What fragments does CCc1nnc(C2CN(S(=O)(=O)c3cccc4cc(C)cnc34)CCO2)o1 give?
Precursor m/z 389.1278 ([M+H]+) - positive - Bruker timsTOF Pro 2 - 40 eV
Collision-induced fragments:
# m/z;intensità
249.0697;0.116
206.0273;0.737
190.0326;0.218
174.0380;0.064
142.0656;1.000
115.0548;0.126
